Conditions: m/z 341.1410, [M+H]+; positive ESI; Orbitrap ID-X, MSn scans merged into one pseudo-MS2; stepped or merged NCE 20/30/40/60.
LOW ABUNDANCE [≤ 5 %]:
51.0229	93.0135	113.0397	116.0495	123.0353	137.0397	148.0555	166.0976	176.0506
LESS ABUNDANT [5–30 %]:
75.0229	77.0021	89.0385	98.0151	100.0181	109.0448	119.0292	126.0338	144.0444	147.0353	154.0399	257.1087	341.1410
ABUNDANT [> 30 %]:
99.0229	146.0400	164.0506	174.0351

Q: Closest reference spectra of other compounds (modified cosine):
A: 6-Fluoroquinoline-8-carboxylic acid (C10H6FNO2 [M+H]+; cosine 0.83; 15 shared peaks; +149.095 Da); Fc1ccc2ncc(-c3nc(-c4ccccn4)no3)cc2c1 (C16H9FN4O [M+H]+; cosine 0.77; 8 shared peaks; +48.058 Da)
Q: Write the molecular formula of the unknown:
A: C18H17FN4O2
Q: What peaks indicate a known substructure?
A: 109.0448 = fluorobenzyl
Q: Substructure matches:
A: amide, benzene ring, pyridine, piperidine, aryl fluoride
Q: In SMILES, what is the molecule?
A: Cc1nc(C2CCCCN2C(=O)c2cnc3ccc(F)cc3c2)no1
